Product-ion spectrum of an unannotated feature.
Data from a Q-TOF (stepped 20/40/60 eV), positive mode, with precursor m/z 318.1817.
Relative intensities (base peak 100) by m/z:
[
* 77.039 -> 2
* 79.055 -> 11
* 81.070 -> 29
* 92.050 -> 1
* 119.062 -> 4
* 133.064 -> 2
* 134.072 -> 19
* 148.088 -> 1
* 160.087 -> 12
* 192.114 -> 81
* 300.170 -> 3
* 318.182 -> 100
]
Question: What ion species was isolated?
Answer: [M+H]+
Question: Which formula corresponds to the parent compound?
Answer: C17H23N3O3
Question: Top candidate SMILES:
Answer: COCCn1c(NC(=O)C2CCC(O)CC2)nc2ccccc21
